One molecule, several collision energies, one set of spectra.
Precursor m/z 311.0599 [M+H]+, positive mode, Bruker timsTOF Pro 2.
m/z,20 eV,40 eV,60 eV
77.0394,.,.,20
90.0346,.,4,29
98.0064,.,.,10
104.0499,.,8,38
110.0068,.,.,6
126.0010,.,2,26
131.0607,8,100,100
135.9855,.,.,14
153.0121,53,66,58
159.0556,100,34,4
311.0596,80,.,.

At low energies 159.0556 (C9H7N2O+) dominates the spectrum; 131.0607 (C8H7N2+) does so at high energies.
Question: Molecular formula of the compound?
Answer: C15H10N4O2S
Question: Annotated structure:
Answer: O=c1[nH]c2ccccc2nc1Cn1cnc2ccsc2c1=O
